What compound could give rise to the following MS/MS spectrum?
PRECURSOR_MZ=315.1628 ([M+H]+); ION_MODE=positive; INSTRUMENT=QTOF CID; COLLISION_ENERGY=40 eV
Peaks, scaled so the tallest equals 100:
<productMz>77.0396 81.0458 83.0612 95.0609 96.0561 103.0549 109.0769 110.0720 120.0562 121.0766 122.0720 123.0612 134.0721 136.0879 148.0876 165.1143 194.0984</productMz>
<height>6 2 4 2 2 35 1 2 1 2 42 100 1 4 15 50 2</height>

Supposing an [M+H]+ ion, M works out to 315.1628 - 1.0073 = 314.1555 Da.
Searched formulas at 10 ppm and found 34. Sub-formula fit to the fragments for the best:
C14H20F2N4O2 +0.3 ppm, 100%
C17H19FN4O +3.9 ppm, 100%
C10H16F2N10 +8.8 ppm, 100%
C12H22N6O2S +9.6 ppm, 100%
Fragments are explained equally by C17H19FN4O and C10H16F2N10; identified formula C17H19FN4O (+3.9 ppm, RDBE 10).
Main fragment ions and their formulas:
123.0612 C8H8F+, loss of C9H12N4O
83.0612 C4H7N2+, loss of C13H13FN2O
Output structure CC(C(=O)N1CCN(c2cccnn2)CC1)c1ccccc1F, formula C17H19FN4O.
